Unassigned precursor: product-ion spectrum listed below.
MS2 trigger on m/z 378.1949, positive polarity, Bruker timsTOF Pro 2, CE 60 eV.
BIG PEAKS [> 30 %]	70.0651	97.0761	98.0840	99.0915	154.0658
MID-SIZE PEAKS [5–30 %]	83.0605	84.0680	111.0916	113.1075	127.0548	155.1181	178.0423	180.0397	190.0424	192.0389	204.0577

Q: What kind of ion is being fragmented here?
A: [M+H]+
Q: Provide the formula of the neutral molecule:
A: C20H28ClN3O2
Q: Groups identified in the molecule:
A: alcohol; tertiary amine; benzene ring; pyridine; piperazine; aryl chloride
Q: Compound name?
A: 1-{4-[(3-chloro-4-methylquinolin-2-yl)methyl]piperazin-1-yl}-3-ethoxypropan-2-ol
Q: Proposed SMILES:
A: CCOCC(O)CN1CCN(Cc2nc3ccccc3c(C)c2Cl)CC1
